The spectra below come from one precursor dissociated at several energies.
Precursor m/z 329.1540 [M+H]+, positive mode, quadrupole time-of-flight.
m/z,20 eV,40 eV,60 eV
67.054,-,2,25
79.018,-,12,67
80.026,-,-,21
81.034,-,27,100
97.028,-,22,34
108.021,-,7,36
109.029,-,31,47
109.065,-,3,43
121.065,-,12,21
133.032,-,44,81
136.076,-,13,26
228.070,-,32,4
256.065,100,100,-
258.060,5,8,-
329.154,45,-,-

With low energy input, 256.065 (C11H14NO4S+) is the prominent product ion; with high energy input, 81.034 (C5H5O+) is.
fragments	256.065 C11H14NO4S+; 228.070 C10H14NO3S+; 136.076 C8H10NO+; 133.032 C5H9O2S+; 121.065 C8H9O+; 109.065 C7H9O+; 109.029 C6H5O2+; 108.021 C6H4O2+
formula	C15H24N2O4S
smiles	CCN(CC)Cc1ccc(C(=O)NCC2CCS(=O)(=O)C2)o1
name	5-[(diethylamino)methyl]-N-[(1,1-dioxo-1lambda6-thiolan-3-yl)methyl]furan-2-carboxamide
